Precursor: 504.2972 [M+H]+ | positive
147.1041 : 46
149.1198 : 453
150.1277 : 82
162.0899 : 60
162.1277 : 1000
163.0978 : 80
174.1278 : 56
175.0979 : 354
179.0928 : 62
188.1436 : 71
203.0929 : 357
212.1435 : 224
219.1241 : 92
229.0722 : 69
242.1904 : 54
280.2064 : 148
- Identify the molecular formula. C29H37N5O3
- Exercise: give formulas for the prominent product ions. 280.2064 C20H26N+, 219.1241 C11H15N4O+, 212.1435 C15H18N+, 203.0929 C10H11N4O+, 175.0979 C9H11N4+, 162.1277 C11H16N+, 150.1277 C10H16N+, 149.1198 C10H15N+
- Fragment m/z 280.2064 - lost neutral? C9H12N4O3
- Any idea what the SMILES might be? CCc1cc(CCC2(C3CCCC3)CC(O)=C(Cc3nc4nc(C)cc(C)n4n3)C(=O)O2)cc(CC)n1
- Compound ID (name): Filibuvir
- Instrument: Orbitrap ID-X
- Collision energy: 60% (normalized)
